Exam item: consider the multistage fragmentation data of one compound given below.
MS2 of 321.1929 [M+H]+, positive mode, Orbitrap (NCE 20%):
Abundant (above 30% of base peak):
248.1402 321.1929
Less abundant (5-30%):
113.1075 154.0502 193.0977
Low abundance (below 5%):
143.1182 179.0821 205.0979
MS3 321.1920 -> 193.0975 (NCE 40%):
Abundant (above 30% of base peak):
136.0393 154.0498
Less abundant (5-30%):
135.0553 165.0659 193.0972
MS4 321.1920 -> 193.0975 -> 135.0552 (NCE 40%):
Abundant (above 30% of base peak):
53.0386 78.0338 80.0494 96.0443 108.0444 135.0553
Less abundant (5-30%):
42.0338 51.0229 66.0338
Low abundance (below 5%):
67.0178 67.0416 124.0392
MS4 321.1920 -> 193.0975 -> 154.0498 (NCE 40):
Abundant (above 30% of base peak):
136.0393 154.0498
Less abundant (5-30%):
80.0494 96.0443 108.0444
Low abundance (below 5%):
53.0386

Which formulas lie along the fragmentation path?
C16H25N4O3+ -(C6H12N2O)-> C10H13N2O2+ -(C3H6O)-> C7H7N2O+
Question: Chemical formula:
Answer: C16H24N4O3
Question: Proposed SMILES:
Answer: C1CCN(C(=O)c2cccn(C)c2=O)CCN1CC(=O)NCC
